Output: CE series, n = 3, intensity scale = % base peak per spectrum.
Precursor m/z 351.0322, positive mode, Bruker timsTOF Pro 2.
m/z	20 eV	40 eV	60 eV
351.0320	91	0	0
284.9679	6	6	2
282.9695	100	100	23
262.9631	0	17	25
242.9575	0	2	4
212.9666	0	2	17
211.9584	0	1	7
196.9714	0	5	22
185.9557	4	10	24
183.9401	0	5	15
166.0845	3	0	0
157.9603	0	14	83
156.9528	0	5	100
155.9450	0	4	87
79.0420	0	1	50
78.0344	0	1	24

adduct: [M+H]+
fragments: 282.9695 C8H7BrF3N2O+; 262.9631 C8H6BrF2N2O+; 212.9666 C7H6BrN2O+; 196.9714 C7H6BrN2+; 185.9557 C6H5BrNO+; 183.9401 C6H3BrNO+; 157.9603 C5H5BrN+; 79.0420 C5H5N+
formula: C13H14BrF3N2O
smiles: CC(C1CC1)N(CC(F)(F)F)C(=O)c1cncc(Br)c1
name: 5-bromo-N-(1-cyclopropylethyl)-N-(2,2,2-trifluoroethyl)pyridine-3-carboxamide
